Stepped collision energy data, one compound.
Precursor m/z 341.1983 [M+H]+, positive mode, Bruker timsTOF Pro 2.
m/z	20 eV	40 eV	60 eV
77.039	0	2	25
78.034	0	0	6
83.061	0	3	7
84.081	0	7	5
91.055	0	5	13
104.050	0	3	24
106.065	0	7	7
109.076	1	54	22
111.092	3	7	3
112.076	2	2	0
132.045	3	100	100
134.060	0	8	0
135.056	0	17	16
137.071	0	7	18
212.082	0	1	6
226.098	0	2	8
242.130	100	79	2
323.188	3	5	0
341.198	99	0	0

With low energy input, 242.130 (C14H16N3O+) is the prominent product ion; with high energy input, 132.045 (C8H6NO+) is.
formula: C19H24N4O2
smiles: CCc1cc(C(=O)Nc2cccc(CN3CCCCC3=O)c2)n(C)n1
